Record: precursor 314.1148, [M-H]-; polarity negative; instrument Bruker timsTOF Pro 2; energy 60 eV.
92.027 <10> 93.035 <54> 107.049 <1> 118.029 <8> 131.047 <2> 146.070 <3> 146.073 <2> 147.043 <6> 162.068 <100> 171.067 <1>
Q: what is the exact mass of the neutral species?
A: 315.1219
Q: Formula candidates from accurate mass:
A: C16H17N3O4 (+0.5 ppm), C13H21ClF3NO2 (+2.5 ppm), C9H22FN5O2S2 (+6.9 ppm), C11H23F2N3OS2 (-9.5 ppm); 44 CHNOPSFCl formulas within 10 ppm
Q: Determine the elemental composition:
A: C16H17N3O4
Q: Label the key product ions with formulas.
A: 162.068 C8H8N3O-, 147.043 C9H7O2-, 118.029 C7H4NO-, 93.035 C6H5O-, 92.027 C4H2N3-
Q: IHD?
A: 10
Q: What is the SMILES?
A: Cc1c(C2CC2)n[nH]c1NC(=O)c1cccc(OCC(=O)O)c1
